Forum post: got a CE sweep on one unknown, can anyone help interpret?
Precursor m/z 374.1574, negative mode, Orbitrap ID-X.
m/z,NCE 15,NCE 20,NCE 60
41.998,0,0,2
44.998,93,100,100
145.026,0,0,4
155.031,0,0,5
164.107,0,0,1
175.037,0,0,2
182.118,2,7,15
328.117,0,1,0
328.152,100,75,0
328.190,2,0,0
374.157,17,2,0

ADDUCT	[M+HCOO]-
FRAGMENTS	328.152 C17H21F3NO2-
FORMULA	C17H22F3NO2
SMILES	O=C(CC1CCCCC1)NCC(O)c1ccc(C(F)(F)F)cc1
